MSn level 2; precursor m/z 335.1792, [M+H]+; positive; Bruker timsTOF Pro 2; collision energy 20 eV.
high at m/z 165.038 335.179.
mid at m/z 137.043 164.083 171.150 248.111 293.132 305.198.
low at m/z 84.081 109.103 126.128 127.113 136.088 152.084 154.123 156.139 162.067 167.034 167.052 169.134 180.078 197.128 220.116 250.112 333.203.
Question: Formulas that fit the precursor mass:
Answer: C11H26N8S2 (-0.8 ppm), C18H26N2O2S (+1.3 ppm), C15H24F2N2O4 (+4.5 ppm), C10H23ClN10O (-7.7 ppm), C12H26ClF3N4O (-8.4 ppm); 39 CHNOPSFCl formulas within 10 ppm
Question: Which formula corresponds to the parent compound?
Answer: C18H26N2O2S
Question: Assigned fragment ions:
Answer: 293.132 C15H21N2O2S+; 248.111 C14H18NOS+; 171.150 C9H19N2O+; 169.134 C9H17N2O+; 167.052 C9H11OS+; 165.038 C9H9OS+; 137.043 C8H9S+; 84.081 C5H10N+
Question: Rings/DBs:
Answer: 7
Question: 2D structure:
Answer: Cc1ccc(C2CC2C(=O)N2CC(C)C(N3CCOCC3)C2)s1
